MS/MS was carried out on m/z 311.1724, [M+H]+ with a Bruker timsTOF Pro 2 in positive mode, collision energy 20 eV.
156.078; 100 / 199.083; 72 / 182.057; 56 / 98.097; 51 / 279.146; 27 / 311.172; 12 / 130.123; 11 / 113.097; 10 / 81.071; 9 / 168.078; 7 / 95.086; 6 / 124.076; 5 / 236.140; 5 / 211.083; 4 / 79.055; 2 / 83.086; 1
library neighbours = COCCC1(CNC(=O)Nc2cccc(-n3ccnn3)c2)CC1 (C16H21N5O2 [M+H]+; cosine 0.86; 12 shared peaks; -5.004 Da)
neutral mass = 310.1641
candidate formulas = C14H22N4O4 (+3.3 ppm), C13H26O8 (+7.6 ppm), C19H22N2O2 (-9.7 ppm); 24 CHNOPSFCl formulas within 10 ppm
formula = C14H22N4O4
fragments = 279.146 C13H19N4O3+, 199.083 C7H11N4O3+, 182.057 C7H8N3O3+, 156.078 C6H10N3O2+, 130.123 C7H16NO+, 113.097 C7H13O+, 98.097 C6H12N+, 81.071 C6H9+
rdbe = 6
smiles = COCCC1(CNC(=O)Nc2cc(C(=O)OC)n(C)n2)CC1
